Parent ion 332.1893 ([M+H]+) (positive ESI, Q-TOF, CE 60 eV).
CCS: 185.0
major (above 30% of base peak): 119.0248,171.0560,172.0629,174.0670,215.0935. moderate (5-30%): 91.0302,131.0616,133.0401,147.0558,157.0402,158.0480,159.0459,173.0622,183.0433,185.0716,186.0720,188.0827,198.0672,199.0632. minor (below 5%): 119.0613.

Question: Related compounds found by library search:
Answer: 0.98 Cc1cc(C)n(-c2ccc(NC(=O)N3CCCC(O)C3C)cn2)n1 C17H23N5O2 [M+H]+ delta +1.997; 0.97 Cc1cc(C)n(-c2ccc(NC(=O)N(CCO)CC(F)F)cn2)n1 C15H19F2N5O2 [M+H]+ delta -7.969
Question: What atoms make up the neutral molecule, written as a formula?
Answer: C17H22FN5O
Question: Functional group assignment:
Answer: urea; pyridine; piperidine; pyrazole
Question: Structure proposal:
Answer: Cc1cc(C)n(-c2ccc(NC(=O)N3CCCC(C)(F)C3)cn2)n1
